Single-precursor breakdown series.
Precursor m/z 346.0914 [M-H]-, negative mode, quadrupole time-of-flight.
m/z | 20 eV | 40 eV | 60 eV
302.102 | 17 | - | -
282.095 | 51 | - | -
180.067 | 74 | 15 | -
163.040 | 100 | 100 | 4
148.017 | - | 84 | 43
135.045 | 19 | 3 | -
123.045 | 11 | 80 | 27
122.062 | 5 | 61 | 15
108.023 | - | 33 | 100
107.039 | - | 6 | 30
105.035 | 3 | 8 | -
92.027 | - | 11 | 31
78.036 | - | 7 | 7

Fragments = 302.102 C14H15F3NO3-; 282.095 C14H14F2NO3-; 180.067 C9H10NO3-; 163.040 C9H7O3-; 135.045 C8H7O2-; 123.045 C7H7O2-; 122.062 C7H8NO-
Formula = C15H16F3NO5
Smiles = COc1cccc(OCC(=O)N2CCC(C(=O)O)(C(F)(F)F)C2)c1
